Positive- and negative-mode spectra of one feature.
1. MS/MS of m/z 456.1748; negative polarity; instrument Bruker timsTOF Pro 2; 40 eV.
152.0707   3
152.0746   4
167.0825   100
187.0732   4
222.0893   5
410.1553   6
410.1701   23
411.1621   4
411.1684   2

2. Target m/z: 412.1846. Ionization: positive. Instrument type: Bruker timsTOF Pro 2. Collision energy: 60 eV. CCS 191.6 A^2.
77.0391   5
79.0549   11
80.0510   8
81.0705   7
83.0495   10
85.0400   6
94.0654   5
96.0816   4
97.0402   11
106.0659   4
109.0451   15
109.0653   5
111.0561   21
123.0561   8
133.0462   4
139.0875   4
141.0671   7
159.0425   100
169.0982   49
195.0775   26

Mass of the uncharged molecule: 411.1766 from 456.1748 as [M+HCOO]-; 411.1773 from 412.1846 as [M+H]+.
MolecularFormula:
C20H24F3N3O3
Which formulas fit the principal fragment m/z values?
from the [M+HCOO]- precursor, 410.1701 C20H23F3N3O3-; 167.0825 C8H11N2O2-; 152.0707 C8H10NO2-
Structure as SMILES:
CC(C)(CNC(=O)Nc1cc(C2CCOCC2)on1)c1ccc(C(F)(F)F)cc1
Identity:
1-{2-methyl-2-[4-(trifluoromethyl)phenyl]propyl}-3-[5-(oxan-4-yl)-1,2-oxazol-3-yl]urea
